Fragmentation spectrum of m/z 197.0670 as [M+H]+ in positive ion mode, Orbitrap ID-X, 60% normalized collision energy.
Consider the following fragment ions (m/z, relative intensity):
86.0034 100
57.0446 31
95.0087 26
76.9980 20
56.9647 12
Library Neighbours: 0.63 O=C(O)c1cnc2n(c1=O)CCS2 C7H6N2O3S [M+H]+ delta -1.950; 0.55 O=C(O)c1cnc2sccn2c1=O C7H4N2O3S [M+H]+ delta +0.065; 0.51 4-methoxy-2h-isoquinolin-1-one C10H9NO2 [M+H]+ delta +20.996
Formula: C7H8N4O3
Rdbe: 6
Class: Purines and purine derivatives
Smiles: Cn1c(=O)c2[nH]c(=O)[nH]c2n(C)c1=O
Name: 1,3-Dimethyluric acid
